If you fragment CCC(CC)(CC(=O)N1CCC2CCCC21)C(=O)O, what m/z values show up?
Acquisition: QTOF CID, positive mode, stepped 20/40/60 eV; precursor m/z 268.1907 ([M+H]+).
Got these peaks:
m/z: 67.0549 77.0391 81.0704 91.0547 93.0703 95.0859 109.0653 110.0971 112.1125 138.0917 156.1024 222.1856 250.1807 268.1912
Relative intensity: 6 3 5 3 9 45 4 3 3 38 25 20 100 10
ion: [C5H7+] [C6H5+] [C6H9+] [C7H7+] [C7H9+] [C7H11+] [C7H9O+] [C7H12N+] [C7H14N+] [C8H12NO+] [C8H14NO2+] [C14H24NO+] [C15H24NO2+] [C15H26NO3+]
CCS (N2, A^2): 161.5
